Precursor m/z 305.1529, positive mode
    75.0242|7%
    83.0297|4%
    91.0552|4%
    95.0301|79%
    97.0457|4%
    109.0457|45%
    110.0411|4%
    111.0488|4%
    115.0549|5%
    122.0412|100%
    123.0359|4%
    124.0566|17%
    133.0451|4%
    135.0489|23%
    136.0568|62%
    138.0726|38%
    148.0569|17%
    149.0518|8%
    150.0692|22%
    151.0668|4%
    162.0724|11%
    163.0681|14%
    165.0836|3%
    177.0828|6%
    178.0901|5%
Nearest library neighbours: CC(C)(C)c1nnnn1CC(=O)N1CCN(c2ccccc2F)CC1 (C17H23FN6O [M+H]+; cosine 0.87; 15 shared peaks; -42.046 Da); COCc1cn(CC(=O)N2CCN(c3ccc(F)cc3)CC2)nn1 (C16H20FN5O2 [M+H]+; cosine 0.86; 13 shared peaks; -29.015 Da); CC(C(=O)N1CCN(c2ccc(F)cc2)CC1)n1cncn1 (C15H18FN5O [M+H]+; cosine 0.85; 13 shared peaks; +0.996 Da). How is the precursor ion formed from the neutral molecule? [M+H]+. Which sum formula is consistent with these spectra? C14H17FN6O. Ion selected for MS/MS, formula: C14H18FN6O+. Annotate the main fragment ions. 148.0569 C9H7FN+; 138.0726 C8H9FN+; 136.0568 C8H7FN+; 135.0489 C8H6FN+; 124.0566 C7H7FN+; 122.0412 C7H5FN+; 109.0457 C7H6F+; 95.0301 C6H4F+. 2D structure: Cc1nnnn1CC(=O)N1CCN(c2ccc(F)cc2)CC1. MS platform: Bruker timsTOF Pro 2. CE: 60 eV. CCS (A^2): 165.8.
